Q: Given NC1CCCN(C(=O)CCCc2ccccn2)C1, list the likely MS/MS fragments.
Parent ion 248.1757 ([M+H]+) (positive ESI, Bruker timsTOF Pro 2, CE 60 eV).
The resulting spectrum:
65.040; 0.04 C5H5+ | 78.034; 0.26 C5H4N+ | 80.050; 0.04 C5H6N+ | 84.082; 0.05 C5H10N+ | 92.050; 0.88 C6H6N+ | 106.067; 0.03 C7H8N+ | 118.065; 0.12 C8H8N+ | 120.082; 1.00 C8H10N+
